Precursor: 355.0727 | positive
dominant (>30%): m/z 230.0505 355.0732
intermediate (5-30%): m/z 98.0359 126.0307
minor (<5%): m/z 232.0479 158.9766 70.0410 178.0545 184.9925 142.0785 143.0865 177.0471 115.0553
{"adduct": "[M+H]+", "candidate_formulas": "C15H16Cl2N4O2 (+1.1 ppm), C10H21ClFO8P (+2.2 ppm), C11H19F4O4PS (-6.7 ppm); 142 CHNOPSFCl formulas within 10 ppm", "formula": "C15H16Cl2N4O2", "fragments": "230.0505 C11H14Cl2N+; 126.0307 C4H4N3O2+; 98.0359 C3H4N3O+", "groups": "amide; benzene ring; piperidine; aryl chloride", "smiles": "O=C(Cn1cn[nH]c1=O)N1CCC(c2c(Cl)cccc2Cl)CC1", "instrument": "Bruker timsTOF Pro 2", "collision_energy": "stepped 20/40/60 eV", "ccs": "181.3"}
